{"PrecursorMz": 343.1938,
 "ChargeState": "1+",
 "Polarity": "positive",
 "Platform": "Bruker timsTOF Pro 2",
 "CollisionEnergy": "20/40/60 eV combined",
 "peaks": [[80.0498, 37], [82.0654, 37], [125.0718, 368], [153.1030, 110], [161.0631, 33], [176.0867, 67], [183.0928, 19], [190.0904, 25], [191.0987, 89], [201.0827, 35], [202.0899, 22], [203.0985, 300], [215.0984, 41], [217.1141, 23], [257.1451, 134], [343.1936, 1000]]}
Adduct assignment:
[M+H]+
Deduce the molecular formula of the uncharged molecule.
C19H23FN4O
Connectivity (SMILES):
Cc1nc2ccc(F)cc2c(N2CCC(N3CCNC3=O)CC2)c1C
Which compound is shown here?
1-[1-(6-fluoro-2,3-dimethylquinolin-4-yl)piperidin-4-yl]imidazolidin-2-one
